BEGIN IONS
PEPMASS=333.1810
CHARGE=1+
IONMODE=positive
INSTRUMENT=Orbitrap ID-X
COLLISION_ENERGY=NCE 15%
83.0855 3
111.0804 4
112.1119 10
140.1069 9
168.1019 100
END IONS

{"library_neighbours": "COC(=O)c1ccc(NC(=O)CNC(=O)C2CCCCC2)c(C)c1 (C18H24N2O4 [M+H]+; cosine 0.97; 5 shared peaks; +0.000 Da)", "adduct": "[M+H]+", "formula": "C18H24N2O4", "fragments": "168.1019 C9H14NO2+, 140.1069 C8H14NO+, 112.1119 C7H14N+, 111.0804 C7H11O+, 83.0855 C6H11+", "smiles": "CCOC(=O)c1cccc(NC(=O)CNC(=O)C2CCCCC2)c1"}
